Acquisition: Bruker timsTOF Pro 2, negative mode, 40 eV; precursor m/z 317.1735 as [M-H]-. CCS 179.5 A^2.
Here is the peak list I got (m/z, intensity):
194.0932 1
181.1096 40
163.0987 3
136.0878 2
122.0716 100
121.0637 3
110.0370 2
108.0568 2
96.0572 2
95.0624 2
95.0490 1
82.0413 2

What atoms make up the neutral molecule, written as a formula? C15H22N6O2. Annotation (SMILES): Cc1cc(C)n(CC(=O)NCC2CCC(c3nc(C)n[nH]3)O2)n1.
